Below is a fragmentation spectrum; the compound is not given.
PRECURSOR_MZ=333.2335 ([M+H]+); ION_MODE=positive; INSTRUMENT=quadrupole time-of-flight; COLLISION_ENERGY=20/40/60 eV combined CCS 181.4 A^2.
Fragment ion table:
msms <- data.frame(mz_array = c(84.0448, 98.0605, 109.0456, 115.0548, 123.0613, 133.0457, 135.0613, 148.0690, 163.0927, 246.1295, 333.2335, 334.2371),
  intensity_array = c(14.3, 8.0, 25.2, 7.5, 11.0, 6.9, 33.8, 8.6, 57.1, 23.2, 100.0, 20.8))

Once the [M+H]+ adduct is accounted for, M = 333.2335 - 1.0073 = 332.2262 Da.
Mass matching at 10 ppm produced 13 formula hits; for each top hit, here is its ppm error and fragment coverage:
C20H29FN2O -0.5 ppm, 80%
C23H28N2 +2.9 ppm, 14%
C13H26F2N8 +4.1 ppm, 31%
C15H32N4O2S +4.9 ppm, 21%
Preferred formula C20H29FN2O -- -0.5 ppm, RDBE 7, strongest fragment support.
The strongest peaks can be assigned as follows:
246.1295 C15H17FNO+, loss of C5H13N
163.0927 C11H12F+, loss of C9H18N2O
148.0690 C10H9F+, loss of C10H21N2O
135.0613 C9H8F+, loss of C11H22N2O
123.0613 C8H8F+, loss of C12H22N2O
109.0456 C7H6F+, loss of C13H24N2O; fluorobenzyl
84.0448 C4H6NO+, loss of C16H24FN
The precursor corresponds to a C20H29FN2O species with structure CC1(c2ccc(F)cc2)CC(NC2CCC(=O)NC2C(C)(C)C)C1.
